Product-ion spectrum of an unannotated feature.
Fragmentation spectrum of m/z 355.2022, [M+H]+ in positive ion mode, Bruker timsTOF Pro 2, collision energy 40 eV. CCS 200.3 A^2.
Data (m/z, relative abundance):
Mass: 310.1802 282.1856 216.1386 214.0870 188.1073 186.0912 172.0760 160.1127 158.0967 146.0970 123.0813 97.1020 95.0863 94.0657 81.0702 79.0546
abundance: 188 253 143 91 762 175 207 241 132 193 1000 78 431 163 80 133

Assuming [M+H]+, what neutral mass results? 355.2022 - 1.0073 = 354.1949 Da.
Of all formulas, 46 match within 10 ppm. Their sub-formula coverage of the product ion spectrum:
C21H26N2O3 +1.6 ppm, 100%
C15H27N6O2P +4.6 ppm, 98%
C17H22N8O +9.2 ppm, 100%
Fragment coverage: C21H26N2O3 equals C17H22N8O. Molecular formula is C21H26N2O3 (+1.6 ppm, RDBE 10).
Fragments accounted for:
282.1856 C19H24NO+, loss of C2H3NO2
188.1073 C12H14NO+, loss of C9H13NO2
160.1127 C11H14N+, loss of C10H13NO3
123.0813 C8H11O+, loss of C13H16N2O2
95.0863 C7H11+, loss of C14H16N2O3
Possible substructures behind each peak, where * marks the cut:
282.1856 *CCC(*)(CC)c1ccc(NC(=O)C2C3CCCCC32)cc1
123.0813 *C(=O)C1C2CCCCC21
95.0863 *C1C2CCCCC12
So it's CCC1(c2ccc(NC(=O)C3C4CCCCC43)cc2)CCC(=O)NC1=O, which fits C21H26N2O3.
